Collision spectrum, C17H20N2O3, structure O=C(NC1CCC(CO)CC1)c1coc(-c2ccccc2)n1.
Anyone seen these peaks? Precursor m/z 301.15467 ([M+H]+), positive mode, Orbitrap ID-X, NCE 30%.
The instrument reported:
peaks = {190.04990: (100, "C10H8NO3+"), 189.06593: (51, "C10H9N2O2+"), 95.08522: (33, "C7H11+"), 67.05393: (5, "C5H7+")}
